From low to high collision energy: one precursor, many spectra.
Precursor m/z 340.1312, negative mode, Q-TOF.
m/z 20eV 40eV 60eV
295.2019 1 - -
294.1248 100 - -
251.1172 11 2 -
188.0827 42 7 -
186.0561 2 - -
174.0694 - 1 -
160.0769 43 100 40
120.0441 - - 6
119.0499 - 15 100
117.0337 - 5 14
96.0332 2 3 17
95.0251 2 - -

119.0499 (C8H7O-) becomes the base peak at high energy, while 294.1248 (C17H16N3O2-) holds that role at low energy.
Q: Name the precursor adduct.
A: [M+HCOO]-
Q: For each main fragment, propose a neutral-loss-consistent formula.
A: 294.1248 C17H16N3O2-; 160.0769 C10H10NO-; 119.0499 C8H7O-; 117.0337 C8H5O-
Q: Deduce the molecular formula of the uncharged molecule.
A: C17H17N3O2
Q: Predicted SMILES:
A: c1cccc2cc(C(C)NC(=O)NCc3cccnc3)oc12
